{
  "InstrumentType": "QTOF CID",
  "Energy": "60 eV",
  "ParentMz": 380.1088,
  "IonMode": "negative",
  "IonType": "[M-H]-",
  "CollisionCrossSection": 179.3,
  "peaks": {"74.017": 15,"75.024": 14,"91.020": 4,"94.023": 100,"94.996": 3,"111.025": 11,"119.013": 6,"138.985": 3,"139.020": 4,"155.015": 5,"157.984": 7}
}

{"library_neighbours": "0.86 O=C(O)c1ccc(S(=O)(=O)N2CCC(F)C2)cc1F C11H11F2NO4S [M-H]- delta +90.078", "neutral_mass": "381.1159", "formula": "C17H20FN3O4S", "fragments": "139.020 C7H4FO2-; 138.985 C6H3O2S-; 119.013 C7H3O2-; 111.025 C6H4FO-; 94.023 C6H3F-; 75.024 C6H3-", "smiles": "CC(C)Cn1ncc(NS(=O)(=O)c2ccc(C(=O)O)c(F)c2)c1C1CC1"}
